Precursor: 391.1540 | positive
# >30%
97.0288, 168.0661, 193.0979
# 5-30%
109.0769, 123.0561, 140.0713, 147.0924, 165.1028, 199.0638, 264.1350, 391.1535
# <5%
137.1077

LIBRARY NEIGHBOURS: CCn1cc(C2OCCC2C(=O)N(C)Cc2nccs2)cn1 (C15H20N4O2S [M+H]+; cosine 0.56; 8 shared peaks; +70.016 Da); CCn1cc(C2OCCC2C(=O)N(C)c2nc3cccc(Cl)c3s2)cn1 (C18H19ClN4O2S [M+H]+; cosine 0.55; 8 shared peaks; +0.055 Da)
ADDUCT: [M+H]+
FORMULA: C19H23ClN4O3
PRECURSOR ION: C19H24ClN4O3+
FRAGMENTS: 199.0638 C9H12ClN2O+; 193.0979 C10H13N2O2+; 168.0661 C8H10NO3+; 147.0924 C9H11N2+; 140.0713 C7H10NO2+; 123.0561 C6H7N2O+; 109.0769 C6H9N2+; 97.0288 C5H5O2+
RDBE: 10
NAME: N-(3-chlorophenyl)-2-{1-[(2S,3S)-2-(1,5-dimethyl-1H-pyrazol-4-yl)oxolan-3-yl]-N-methylformamido}acetamide
SMILES: Cc1c(C2OCCC2C(=O)N(C)CC(=O)Nc2cccc(Cl)c2)cnn1C
INSTRUMENT: Bruker timsTOF Pro 2
COLLISION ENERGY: 20/40/60 eV combined
CCS: 184.1
